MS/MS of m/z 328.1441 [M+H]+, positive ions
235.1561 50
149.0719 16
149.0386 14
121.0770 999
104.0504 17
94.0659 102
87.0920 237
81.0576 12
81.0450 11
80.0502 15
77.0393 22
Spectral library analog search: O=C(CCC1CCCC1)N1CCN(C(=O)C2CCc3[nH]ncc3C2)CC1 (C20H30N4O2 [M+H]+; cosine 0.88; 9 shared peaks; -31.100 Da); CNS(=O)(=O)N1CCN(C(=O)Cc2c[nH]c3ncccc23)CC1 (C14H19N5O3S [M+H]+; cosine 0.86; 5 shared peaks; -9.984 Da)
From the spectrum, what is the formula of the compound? C13H21N5O3S
Determine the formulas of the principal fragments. 235.1561 C12H19N4O+; 121.0770 C7H9N2+; 94.0659 C6H8N+; 87.0920 C4H11N2+
Which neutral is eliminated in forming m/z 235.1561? CH3NO2S
SMILES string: CNS(=O)(=O)N1CCN(C(=O)C2CCc3cn[nH]c3C2)CC1
Instrument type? Bruker timsTOF Pro 2
CE: 40 eV
Collision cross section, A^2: 165.3
